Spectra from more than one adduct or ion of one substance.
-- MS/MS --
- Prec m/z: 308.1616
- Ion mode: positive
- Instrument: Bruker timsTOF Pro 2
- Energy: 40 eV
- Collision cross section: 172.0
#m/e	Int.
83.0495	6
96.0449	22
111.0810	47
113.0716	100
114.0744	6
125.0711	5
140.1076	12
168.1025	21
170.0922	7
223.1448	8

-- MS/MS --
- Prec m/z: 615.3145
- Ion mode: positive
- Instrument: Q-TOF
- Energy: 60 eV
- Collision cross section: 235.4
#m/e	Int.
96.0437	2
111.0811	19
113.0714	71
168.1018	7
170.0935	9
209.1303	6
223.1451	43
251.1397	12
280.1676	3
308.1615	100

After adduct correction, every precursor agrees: 307.1543 from 308.1616 as [M+H]+, 307.1536 from 615.3145 as [2M+H]+.
Empirical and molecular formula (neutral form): C15H21N3O4
MS2 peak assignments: from the [M+H]+ precursor, 168.1025 C9H14NO2+; 140.1076 C8H14NO+; 113.0716 C5H9N2O+; 111.0810 C7H11O+; 96.0449 C5H6NO+
Write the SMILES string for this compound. CC(C)C1(C)CC(=O)N(Cc2cc(=O)n(C)c(=O)n2C)C1=O
